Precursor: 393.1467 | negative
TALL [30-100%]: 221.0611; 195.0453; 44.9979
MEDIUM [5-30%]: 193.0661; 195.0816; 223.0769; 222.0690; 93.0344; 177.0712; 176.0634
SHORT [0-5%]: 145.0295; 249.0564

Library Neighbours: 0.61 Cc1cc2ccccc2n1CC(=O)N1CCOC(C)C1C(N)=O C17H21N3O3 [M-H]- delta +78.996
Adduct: [M-H]-
Candidate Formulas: C18H29F2O3PS (-0.8 ppm), C22H22N2O5 (+2.8 ppm), C12H20F2N8O5 (+3.8 ppm), C19H26ClF3O3 (+4.4 ppm), C18H26F3O4P (+4.8 ppm); 68 CHNOPSFCl formulas within 5 ppm
Formula: C22H22N2O5
Smiles: CN(C)CCN1C(=O)C(=O)C(=C(O)c2ccccc2)C1c1ccc2c(c1)OCO2
Instrument: Orbitrap ID-X
Collision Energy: 60% (normalized)
